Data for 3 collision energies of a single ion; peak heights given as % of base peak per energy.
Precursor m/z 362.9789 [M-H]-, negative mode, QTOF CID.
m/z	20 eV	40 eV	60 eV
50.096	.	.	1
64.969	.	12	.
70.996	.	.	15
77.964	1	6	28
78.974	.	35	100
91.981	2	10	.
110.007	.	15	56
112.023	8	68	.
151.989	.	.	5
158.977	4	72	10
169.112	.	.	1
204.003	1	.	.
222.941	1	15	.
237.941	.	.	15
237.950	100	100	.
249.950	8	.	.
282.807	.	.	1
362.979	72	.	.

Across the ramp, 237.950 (C7H6Cl2NO2S-) is the base peak at the low end and 78.974 (HNO2S-) at the high end.
fragments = 237.950 C7H6Cl2NO2S-; 158.977 C7H5Cl2-; 112.023 C5H6NS-; 110.007 C5H4NS-; 91.981 CH2NO2S-; 78.974 HNO2S-; 77.964 NO2S-; 64.969 HO2S-
formula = C13H14Cl2N2O2S2
smiles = Cc1cnc(CCNS(=O)(=O)Cc2cc(Cl)cc(Cl)c2)s1
